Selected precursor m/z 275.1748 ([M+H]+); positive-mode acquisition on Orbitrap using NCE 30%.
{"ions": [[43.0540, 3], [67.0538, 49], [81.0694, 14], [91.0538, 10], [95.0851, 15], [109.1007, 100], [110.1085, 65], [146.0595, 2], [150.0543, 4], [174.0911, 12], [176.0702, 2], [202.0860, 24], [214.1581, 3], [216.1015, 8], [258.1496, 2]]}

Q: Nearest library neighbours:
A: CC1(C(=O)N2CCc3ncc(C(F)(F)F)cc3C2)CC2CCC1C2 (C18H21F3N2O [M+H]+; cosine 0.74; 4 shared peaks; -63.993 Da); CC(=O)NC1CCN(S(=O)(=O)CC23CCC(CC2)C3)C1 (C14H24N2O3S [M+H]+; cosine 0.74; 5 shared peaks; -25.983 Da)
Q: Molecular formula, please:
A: C16H22N2O2
Q: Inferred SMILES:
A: COc1cc(OC2C(C)(C)C(N)C2(C)C)ccc1C#N
